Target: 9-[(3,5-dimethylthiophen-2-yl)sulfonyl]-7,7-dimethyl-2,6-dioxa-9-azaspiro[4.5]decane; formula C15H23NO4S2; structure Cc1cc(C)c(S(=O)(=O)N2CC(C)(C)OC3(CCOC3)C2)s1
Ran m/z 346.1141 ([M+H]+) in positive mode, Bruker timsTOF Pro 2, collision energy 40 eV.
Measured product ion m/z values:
>30%: [84.081]
5-30%: [83.049, 98.019, 99.027, 111.027, 127.022, 158.993, 171.126, 174.989]
<5%: [77.039, 82.065, 97.011, 125.042, 128.071, 130.999, 176.985]
